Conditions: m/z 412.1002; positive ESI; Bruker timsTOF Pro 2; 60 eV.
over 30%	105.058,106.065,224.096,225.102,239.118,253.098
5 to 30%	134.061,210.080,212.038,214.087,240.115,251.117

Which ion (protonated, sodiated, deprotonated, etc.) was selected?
[M+H]+
Formula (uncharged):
C17H21N3O5S2
To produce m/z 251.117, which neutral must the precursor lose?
CH7NO4S2
Name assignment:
N-(2,3-dimethyl-5-sulfamoylphenyl)-3-methanesulfonamido-4-methylbenzamide
Candidate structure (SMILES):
Cc1ccc(C(=O)Nc2cc(S(N)(=O)=O)cc(C)c2C)cc1NS(C)(=O)=O
